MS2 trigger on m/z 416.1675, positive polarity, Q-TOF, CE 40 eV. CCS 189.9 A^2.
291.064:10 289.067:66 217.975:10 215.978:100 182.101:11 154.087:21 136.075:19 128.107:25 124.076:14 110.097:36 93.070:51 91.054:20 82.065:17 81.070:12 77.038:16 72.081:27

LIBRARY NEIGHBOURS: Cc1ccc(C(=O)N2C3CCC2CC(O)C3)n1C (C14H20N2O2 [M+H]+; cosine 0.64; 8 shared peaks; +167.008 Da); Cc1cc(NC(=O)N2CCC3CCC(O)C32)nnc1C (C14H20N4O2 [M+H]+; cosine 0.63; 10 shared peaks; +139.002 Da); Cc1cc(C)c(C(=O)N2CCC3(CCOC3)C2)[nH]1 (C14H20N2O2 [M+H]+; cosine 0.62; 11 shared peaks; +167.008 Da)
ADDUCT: [M+H]+
NEUTRAL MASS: 415.1599
FORMULA: C18H29N3O4S2
FRAGMENTS: 289.067 C11H17N2O3S2+; 215.978 C7H6NO3S2+; 93.070 C7H9+
GROUPS: sulfonamide; urea; piperidine; thiophene
SMILES: CCN(CC)S(=O)(=O)c1ccc(CCNC(=O)N2CCC3(CCO3)CC2)s1
NAME: N-{2-[5-(diethylsulfamoyl)thiophen-2-yl]ethyl}-1-oxa-7-azaspiro[3.5]nonane-7-carboxamide
